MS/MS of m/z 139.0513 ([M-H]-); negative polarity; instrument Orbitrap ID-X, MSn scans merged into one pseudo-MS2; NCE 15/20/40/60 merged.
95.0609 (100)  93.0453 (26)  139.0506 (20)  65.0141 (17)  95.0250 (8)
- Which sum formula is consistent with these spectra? C6H8N2O2
- Groups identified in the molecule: carboxylic acid; pyrazole
- Output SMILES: Cn1nccc1CC(=O)O
